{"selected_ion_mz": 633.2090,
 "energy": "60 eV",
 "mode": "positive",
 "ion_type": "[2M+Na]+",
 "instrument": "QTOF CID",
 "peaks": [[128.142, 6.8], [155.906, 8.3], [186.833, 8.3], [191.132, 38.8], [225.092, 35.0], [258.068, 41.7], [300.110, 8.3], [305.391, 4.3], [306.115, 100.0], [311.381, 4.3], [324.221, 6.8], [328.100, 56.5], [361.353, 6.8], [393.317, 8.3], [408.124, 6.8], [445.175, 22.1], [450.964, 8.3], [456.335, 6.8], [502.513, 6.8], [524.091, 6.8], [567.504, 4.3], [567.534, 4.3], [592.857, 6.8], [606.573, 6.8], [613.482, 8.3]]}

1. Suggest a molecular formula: C16H19NO3S
2. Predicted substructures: alcohol; sulfonamide; benzene ring; piperidine
3. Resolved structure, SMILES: c1cc(S(=O)(=O)N2CCCC(CO)C2)c2ccccc2c1
